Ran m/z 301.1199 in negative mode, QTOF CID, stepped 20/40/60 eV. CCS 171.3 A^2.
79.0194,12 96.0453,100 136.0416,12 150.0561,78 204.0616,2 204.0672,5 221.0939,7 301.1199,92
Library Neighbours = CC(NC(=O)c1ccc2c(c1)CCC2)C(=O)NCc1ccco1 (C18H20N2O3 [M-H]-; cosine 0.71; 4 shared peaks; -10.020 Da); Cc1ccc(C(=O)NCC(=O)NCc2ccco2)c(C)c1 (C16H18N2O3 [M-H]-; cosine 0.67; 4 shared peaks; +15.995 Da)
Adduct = [M-H]-
Formula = C16H18N2O4
Groups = amide; methoxy; benzene ring; furan
Smiles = COc1ccccc1C(=O)NCCC(=O)NCc1ccco1
Name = N-[(furan-2-yl)methyl]-3-[(2-methoxyphenyl)formamido]propanamide
